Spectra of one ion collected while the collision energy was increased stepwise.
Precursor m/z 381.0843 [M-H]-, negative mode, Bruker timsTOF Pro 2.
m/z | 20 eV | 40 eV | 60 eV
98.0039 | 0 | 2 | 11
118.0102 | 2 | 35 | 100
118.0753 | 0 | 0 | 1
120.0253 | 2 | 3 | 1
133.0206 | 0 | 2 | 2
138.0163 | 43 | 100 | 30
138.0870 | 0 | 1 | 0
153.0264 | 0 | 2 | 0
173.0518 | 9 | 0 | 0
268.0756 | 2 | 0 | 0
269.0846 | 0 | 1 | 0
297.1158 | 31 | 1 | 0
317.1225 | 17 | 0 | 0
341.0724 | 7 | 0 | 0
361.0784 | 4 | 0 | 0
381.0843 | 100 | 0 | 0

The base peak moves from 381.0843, C16H15F2N4O3S-, at the lowest energy to 118.0102, C7HFN-, at the highest.
Question: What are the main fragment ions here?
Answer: 138.0163 C7H2F2N-; 118.0102 C7HFN-; 98.0039 C7N-
Question: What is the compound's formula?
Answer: C16H16F2N4O3S
Question: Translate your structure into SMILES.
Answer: CCn1cc(C2OCCC2NS(=O)(=O)c2c(F)cc(C#N)cc2F)cn1
